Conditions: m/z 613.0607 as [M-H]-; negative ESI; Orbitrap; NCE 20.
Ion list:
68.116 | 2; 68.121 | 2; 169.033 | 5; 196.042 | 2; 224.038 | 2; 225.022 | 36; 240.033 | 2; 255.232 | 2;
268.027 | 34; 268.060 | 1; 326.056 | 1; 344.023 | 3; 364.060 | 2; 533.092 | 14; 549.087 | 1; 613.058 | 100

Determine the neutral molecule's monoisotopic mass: 614.0681
What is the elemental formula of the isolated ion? C29H23Cl2N2O7S-
Determine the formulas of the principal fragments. 533.092 C28H22ClN2O5S-; 169.033 C8H9O2S-
Determine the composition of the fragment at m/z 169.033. C8H9O2S-
Which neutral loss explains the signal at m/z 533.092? CHClO2
Formula: C29H24Cl2N2O7S
What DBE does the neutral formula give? 18
Chemical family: Organic acids and derivatives > Carboxylic acids and derivatives > Amino acids, peptides, and analogues
Contained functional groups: carboxylic acid; amide; benzene ring; furan; aryl chloride
Identify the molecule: Lifitegrast
Give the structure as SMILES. c1c(C(=O)N2CCc3c(cc(Cl)c(C(=O)NC(Cc4cccc(S(C)(=O)=O)c4)C(=O)O)c3Cl)C2)ccc2ccoc12
